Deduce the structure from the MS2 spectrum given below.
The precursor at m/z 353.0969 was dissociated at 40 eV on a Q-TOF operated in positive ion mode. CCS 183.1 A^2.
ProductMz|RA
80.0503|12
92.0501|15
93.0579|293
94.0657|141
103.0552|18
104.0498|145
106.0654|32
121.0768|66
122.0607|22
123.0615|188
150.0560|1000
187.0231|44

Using [M+H]+, the arithmetic 353.0969 - 1.0073 gives 352.0896 Da for M.
Mass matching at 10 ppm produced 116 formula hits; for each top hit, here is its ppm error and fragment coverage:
C14H11F3N6O2 +0.2 ppm, 100%
C10H17ClN6O6 -0.5 ppm, 100%
C16H17FN2O4S +0.9 ppm, 100%
Fragment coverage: C16H17FN2O4S equals C14H11F3N6O2. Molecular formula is C16H17FN2O4S (+0.9 ppm, RDBE 9).
Product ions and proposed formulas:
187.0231 C8H8FO2S+, loss of C8H10N2O2
123.0615 C8H8F+, loss of C8H10N2O4S
106.0654 C7H8N+, loss of C9H10FNO4S
104.0498 C7H6N+, loss of C9H12FNO4S
Candidate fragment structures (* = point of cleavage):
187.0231 *S(=O)(=O)c1cc(C)c(F)c(C)c1
123.0615 *c1cc(C)c(F)c(C)c1
106.0654 *C(*)Cc1ccncc1
104.0498 *C(*)Cc1ccncc1
Structure: Cc1cc(S(=O)(=O)NC(Cc2ccncc2)C(=O)O)cc(C)c1F (C16H17FN2O4S).
